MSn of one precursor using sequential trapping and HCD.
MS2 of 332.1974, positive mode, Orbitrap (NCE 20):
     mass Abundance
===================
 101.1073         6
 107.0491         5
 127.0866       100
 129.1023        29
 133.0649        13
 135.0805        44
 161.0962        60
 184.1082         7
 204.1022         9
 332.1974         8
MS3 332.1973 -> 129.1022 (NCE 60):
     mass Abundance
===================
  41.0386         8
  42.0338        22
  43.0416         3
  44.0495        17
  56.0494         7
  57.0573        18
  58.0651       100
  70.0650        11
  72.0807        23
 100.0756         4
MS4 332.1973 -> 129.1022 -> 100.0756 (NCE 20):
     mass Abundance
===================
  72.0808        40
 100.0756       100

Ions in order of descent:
C18H26N3O3+ -(C12H13NO2)-> C6H13N2O+ -(CH3N)-> C5H10NO+
State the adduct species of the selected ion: [M+H]+
Provide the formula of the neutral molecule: C18H25N3O3
Elucidated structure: CCOc1ccc(C2CC2NC(=O)N2CC(=O)N(C)C(C)C2)cc1
